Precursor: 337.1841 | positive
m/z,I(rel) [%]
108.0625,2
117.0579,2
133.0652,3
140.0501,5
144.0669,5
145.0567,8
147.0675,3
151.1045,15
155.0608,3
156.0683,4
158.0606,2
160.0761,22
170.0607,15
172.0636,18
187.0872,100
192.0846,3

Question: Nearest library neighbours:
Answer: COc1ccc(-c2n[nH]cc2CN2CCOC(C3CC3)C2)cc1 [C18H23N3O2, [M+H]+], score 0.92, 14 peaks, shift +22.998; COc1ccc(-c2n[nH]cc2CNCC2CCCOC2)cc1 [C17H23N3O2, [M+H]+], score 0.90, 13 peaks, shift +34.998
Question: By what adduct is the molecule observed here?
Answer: [M+H]+
Question: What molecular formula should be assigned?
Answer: C17H22F2N4O
Question: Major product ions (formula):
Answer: 187.0872 C11H11N2O+; 172.0636 C10H8N2O+; 170.0607 C11H8NO+; 156.0683 C10H8N2+; 151.1045 C6H13F2N2+; 144.0669 C9H8N2+
Question: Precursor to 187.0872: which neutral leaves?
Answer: C6H12F2N2
Question: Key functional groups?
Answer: methoxy; tertiary amine; benzene ring; piperazine; pyrazole
Question: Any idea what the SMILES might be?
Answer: COc1ccc(-c2n[nH]cc2CN2CCN(CC(F)F)CC2)cc1
Question: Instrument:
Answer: Bruker timsTOF Pro 2
Question: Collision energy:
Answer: 40 eV
Question: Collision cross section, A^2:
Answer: 173.8
